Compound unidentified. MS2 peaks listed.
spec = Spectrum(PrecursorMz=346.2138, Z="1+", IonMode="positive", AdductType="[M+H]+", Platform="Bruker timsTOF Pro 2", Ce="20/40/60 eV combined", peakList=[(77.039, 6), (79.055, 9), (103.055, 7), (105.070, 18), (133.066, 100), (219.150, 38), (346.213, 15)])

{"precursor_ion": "C19H28N3O3+", "fragments": "219.150 C13H19N2O+; 133.066 C9H9O+; 105.070 C8H9+", "diagnostic_ions": "77.039 = phenyl", "formula": "C19H27N3O3", "smiles": "CCc1ccc(C(=O)N2CCN(C(=O)NCC3CCCO3)CC2)cc1", "name": "4-(4-ethylbenzoyl)-N-[(oxolan-2-yl)methyl]piperazine-1-carboxamide"}
